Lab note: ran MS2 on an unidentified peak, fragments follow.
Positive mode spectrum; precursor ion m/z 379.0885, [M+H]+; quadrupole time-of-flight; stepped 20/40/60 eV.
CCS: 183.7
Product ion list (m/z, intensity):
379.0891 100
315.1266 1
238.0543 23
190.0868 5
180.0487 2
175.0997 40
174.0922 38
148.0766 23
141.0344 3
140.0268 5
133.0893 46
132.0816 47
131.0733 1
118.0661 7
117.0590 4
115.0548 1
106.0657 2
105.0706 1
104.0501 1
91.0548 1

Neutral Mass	378.0805
Precursor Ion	C18H20ClN2O3S+
Formula	C18H19ClN2O3S
Rdbe	10
Name	1-acetyl-N-(5-chloro-2-methylphenyl)-1,2,3,4-tetrahydroquinoline-6-sulfonamide
Smiles	CC(=O)N1CCCc2cc(S(=O)(=O)Nc3cc(Cl)ccc3C)ccc21
